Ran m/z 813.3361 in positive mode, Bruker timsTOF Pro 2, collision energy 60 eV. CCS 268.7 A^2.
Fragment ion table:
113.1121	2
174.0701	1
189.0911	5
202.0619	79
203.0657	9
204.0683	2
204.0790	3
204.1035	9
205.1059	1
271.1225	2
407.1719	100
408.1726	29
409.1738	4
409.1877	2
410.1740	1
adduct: [2M+H]+
formula: C22H22N4O4
fragments: 407.1719 C22H23N4O4+; 204.1035 C12H14NO2+; 202.0619 C10H8N3O2+; 189.0911 C12H13O2+
rdbe: 14
smiles: Cn1cc(-n2cc(C(=O)N3CCCC3c3cccc4c3OCCO4)ccc2=O)cn1
